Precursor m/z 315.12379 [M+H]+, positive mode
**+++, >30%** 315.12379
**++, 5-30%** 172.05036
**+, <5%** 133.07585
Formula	C19H14N4O
Fragments	172.05036 C9H6N3O+
Smiles	C(=O)(Nc1ccc2ccccc2c1)c1ccc(-n2cccn2)nc1
Instrument	Orbitrap ID-X
Collision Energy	20% (normalized)
